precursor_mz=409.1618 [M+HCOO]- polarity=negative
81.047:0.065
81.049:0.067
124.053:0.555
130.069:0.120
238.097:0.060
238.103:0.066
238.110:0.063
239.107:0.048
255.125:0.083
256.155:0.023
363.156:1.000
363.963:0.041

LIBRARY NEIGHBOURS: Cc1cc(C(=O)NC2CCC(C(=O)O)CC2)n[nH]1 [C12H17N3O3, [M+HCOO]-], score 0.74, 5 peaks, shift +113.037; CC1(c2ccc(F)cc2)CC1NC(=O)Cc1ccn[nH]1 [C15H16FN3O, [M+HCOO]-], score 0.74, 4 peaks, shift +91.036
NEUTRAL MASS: 364.1648
CANDIDATE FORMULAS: C13H25ClN6O4 (+2.8 ppm), C19H20N6O2 (-3.2 ppm), C17H19F3N6 (+3.5 ppm), C21H23F3O2 (-3.9 ppm); 75 CHNOPSFCl formulas within 10 ppm
FORMULA: C19H20N6O2
PRECURSOR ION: C20H21N6O4-
FRAGMENTS: 363.156 C19H19N6O2-; 255.125 C14H15N4O-; 124.053 C5H6N3O-; 81.047 C4H5N2-
SMILES: Cc1cc(C(=O)NCc2ccc3c(c2)CN(C(=O)c2cc(C)n[nH]2)C3)[nH]n1
INSTRUMENT: Bruker timsTOF Pro 2
COLLISION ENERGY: 20/40/60 eV combined
CCS: 203.2
